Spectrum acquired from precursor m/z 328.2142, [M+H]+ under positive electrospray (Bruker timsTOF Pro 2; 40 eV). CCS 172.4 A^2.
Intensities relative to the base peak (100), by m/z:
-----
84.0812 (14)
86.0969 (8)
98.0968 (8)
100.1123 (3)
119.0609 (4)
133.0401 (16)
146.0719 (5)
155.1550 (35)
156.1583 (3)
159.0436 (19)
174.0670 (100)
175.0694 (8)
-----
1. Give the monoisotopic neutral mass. 327.2059
2. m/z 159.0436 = C8H5N3O+
3. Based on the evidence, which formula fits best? C18H25N5O
4. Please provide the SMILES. CC1CN(C(=O)c2c[nH]cc2-c2cnn(C)c2)CCN(C2CC2)C1
